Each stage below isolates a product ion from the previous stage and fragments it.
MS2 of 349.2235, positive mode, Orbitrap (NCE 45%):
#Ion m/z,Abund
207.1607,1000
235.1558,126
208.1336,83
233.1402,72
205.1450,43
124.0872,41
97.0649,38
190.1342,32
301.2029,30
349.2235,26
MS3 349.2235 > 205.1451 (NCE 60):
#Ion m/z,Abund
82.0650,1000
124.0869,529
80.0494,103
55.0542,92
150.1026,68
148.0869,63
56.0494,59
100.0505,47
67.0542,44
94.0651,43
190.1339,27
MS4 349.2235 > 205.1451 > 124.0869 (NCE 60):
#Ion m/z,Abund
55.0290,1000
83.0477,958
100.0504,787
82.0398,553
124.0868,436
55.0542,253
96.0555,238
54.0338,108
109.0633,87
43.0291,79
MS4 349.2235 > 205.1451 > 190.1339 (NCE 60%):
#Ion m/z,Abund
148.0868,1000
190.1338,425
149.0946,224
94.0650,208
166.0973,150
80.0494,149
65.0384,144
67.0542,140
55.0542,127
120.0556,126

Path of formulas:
C18H29N4O3+ -(C7H12O3)-> C11H17N4+ -(C5H7N)-> C6H10N3+
C18H29N4O3+ -(C7H12O3)-> C11H17N4+ -(HN)-> C11H16N3+
Question: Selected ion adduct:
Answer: [M+H]+
Question: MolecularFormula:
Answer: C18H28N4O3
Question: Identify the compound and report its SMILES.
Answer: C1CN(C(=O)C(O)C2CCOCC2)CCC1c1nnc2n1CCCC2
